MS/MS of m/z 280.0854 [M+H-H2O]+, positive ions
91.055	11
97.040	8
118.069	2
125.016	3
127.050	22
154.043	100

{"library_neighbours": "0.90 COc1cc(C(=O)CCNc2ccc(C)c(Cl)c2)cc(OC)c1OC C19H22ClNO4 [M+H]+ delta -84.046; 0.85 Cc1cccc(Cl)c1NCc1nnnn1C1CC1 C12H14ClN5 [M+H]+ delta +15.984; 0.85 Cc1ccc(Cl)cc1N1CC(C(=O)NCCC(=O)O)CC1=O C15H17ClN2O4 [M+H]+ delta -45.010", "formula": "C13H16ClN3O3", "fragments": "154.043 C8H9ClN+; 127.050 C5H7N2O2+; 97.040 C4H5N2O+; 91.055 C7H7+", "rdbe": "7", "smiles": "COCCc1noc(CNc2cc(CO)ccc2Cl)n1", "instrument": "Bruker timsTOF Pro 2", "collision_energy": "40 eV", "ccs": "158.3"}
